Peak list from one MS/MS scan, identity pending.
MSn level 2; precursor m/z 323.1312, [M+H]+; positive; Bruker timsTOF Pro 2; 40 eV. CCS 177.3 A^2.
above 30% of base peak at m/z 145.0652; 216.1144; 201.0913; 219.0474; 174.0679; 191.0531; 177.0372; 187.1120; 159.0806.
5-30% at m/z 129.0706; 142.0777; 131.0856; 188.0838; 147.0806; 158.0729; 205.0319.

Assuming [M+H]+, subtracting the adduct gives 323.1312 - 1.0073 = 322.1239 Da for the neutral.
Candidates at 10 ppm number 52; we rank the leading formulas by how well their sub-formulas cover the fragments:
C17H22O4S +0.1 ppm, 100%
C15H16F2N4O2 -0.6 ppm, 94%
C16H20FN2O2P -2.2 ppm, 88%
C17H22O4S explains the most fragment signal, so it is taken as the formula (+0.1 ppm, 7 rings plus double bonds).
Explaining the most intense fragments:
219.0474 C12H11O2S+, loss of C5H12O2
216.1144 C14H16O2+, loss of C3H7O2S
201.0913 C13H13O2+, loss of C4H10O2S
174.0679 C11H10O2+, loss of C6H13O2S
145.0652 C10H9O+, loss of C7H14O3S
Which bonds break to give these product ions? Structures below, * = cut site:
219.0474 *CSCc1cc(=O)oc2cc(C)c(*)cc12
216.1144 *Cc1cc(=O)oc2cc(C)c(C(C)C)cc12
201.0913 *c1cc(=O)oc2cc(C)c(C(C)C)cc12
174.0679 *Cc1cc(=O)oc2cc(C)c(*)cc12
ID: Cc1cc2oc(=O)cc(CSCC(O)CO)c2cc1C(C)C  FORMULA: C17H22O4S
